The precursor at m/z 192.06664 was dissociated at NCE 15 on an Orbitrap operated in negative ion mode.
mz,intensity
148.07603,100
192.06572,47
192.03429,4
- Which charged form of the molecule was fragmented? [M-H]-
- Exact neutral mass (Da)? 193.0739
- Give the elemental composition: C10H11NO3
- SMILES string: CC(=O)Nc1cc(C(=O)O)ccc1C
- Chemical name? 3-acetamido-4-methylbenzoic acid
